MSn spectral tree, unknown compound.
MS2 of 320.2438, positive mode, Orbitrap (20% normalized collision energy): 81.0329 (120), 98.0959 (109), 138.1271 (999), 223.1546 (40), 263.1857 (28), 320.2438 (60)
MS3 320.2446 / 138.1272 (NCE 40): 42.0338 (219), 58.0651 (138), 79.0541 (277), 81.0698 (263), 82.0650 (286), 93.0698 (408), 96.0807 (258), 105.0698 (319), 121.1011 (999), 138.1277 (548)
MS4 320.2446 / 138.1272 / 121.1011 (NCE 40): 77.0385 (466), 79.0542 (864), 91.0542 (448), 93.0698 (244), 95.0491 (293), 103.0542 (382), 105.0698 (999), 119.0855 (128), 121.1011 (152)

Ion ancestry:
C17H30N5O+, minus C8H14N4O gives C9H16N+, minus H3N gives C9H13+
{"adduct": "[M+H]+", "formula": "C17H29N5O", "name": "3-tert-butyl-N'-(2,2,6,6-tetramethyl-4-piperidinylidene)-1H-pyrazole-5-carbohydrazide", "smiles": "CC1(C)CC(=NNC(=O)c2cc(C(C)(C)C)[nH]n2)CC(C)(C)N1"}
